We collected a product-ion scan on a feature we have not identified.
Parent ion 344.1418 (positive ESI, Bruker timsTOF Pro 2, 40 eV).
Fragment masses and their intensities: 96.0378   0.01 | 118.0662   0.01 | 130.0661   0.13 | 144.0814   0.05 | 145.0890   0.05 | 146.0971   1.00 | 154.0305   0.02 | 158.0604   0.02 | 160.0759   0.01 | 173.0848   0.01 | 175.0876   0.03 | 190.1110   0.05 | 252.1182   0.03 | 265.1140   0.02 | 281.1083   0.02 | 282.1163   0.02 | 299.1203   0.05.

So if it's [M+H]+, the molecule itself is 344.1418 - 1.0073 = 343.1345 Da.
Taking C18H18FN3O3 from the 59 candidates at 10 ppm (+3.8 ppm error, RDBE 11).
How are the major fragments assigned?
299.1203 C17H16FN2O2+, loss of formamide (or NH3 + CO) (CH3NO)
145.0890 C10H11N+, loss of C8H8FN2O3
Answer: 1-[(2-fluoro-6-nitrophenyl)methyl]-2-methyl-1,2,3,4-tetrahydroquinoline-4-carboxamide; C18H18FN3O3; CC1CC(C(N)=O)c2ccccc2N1Cc1c(F)cccc1[N+](=O)[O-]
